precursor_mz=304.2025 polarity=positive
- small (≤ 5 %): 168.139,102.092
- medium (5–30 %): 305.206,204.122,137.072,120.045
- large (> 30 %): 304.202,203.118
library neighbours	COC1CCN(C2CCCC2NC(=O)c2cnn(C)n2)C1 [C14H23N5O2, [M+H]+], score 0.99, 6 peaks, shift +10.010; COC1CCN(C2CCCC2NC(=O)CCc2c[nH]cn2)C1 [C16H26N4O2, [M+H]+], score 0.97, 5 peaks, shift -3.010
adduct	[M+H]+
formula	C17H25N3O2
groups	amide, methoxy, tertiary amine, pyridine, pyrrolidine
smiles	COC1CCN(C2CCCC2NC(=O)c2cnccc2C)C1
instrument	Bruker timsTOF Pro 2
collision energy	20 eV
ccs	174.5
